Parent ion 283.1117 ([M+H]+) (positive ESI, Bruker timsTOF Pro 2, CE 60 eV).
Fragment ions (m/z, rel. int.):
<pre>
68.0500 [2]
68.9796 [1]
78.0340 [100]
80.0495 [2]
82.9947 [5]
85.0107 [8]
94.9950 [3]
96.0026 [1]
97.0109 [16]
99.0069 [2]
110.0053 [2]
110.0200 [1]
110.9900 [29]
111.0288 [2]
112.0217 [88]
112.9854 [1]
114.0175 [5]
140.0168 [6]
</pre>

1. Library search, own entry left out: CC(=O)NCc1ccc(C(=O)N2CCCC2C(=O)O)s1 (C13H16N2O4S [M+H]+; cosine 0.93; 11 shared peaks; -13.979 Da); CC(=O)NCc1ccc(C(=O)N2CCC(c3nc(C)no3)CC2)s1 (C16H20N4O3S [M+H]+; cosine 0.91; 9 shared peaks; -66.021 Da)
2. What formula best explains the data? C13H18N2O3S
3. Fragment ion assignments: 112.0217 C5H6NS+, 110.9900 C5H3OS+, 97.0109 C5H5S+, 85.0107 C4H5S+, 78.0340 C5H4N+
4. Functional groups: amide; thiophene
5. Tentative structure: O=C(NC1CCCOC1)c1ccc(CNC(C)=O)s1
6. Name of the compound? 5-(acetamidomethyl)-N-(oxan-3-yl)thiophene-2-carboxamide
